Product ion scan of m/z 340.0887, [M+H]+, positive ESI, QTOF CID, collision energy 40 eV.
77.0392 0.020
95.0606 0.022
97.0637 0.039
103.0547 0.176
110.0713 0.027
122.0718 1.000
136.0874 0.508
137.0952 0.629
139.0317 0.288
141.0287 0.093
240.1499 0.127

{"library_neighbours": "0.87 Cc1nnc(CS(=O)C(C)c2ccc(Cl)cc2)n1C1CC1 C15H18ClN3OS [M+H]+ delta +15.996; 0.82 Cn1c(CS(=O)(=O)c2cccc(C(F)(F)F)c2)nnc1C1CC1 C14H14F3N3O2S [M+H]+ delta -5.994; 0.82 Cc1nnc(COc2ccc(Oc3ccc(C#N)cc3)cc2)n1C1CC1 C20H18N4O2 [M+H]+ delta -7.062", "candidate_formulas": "C15H18ClN3O2S (+1.8 ppm), C7H14ClF4N7O2 (-5.7 ppm), C13H17F3NO4P (-9.7 ppm); 90 CHNOPSFCl formulas within 10 ppm", "formula": "C15H18ClN3O2S", "fragments": "136.0874 C7H10N3+, 122.0718 C6H8N3+, 103.0547 C8H7+", "smiles": "Cc1nnc(CS(=O)(=O)C(C)c2ccccc2Cl)n1C1CC1"}
